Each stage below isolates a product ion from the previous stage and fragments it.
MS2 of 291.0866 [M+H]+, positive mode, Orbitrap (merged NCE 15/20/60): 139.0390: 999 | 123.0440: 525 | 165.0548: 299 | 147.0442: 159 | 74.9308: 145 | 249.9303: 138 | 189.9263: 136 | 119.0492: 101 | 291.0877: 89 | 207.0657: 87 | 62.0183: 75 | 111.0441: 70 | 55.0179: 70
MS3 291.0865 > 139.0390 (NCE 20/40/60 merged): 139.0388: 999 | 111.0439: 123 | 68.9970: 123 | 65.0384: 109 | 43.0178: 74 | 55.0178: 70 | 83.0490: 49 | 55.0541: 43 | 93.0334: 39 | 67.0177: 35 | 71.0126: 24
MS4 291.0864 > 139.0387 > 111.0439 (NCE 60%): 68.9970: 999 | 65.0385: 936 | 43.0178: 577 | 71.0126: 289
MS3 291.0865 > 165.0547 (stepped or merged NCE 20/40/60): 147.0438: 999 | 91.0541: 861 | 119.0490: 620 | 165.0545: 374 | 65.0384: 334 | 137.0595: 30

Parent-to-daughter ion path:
C15H15O6+ -(C8H8O3)-> C7H7O3+ -(CO)-> C6H7O2+
C15H15O6+ -(C6H6O3)-> C9H9O3+
1. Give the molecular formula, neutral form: C15H14O6
2. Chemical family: Flavonoids / Flavans
3. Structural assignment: Oc1cc(O)c2c(c1)OC(c1ccc(O)c(O)c1)C(O)C2
